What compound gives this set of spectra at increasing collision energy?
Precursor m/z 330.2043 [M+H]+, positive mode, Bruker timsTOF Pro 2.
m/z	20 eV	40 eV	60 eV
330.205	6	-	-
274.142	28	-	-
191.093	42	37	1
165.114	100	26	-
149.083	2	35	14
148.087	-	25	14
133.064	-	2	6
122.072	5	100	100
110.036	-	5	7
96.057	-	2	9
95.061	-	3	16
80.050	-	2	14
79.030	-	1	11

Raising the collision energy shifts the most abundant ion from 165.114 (C8H13N4+) to 122.072 (C6H8N3+).
1. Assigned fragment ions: 274.142 C12H16N7O+, 191.093 C9H11N4O+, 165.114 C8H13N4+, 149.083 C7H9N4+, 148.087 C8H10N3+, 122.072 C6H8N3+, 95.061 C5H7N2+, 80.050 C5H6N+
2. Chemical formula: C16H23N7O
3. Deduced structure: O=C(Nc1cnn(C(C)(C)C)c1)N1CCN(c2ncccn2)CC1
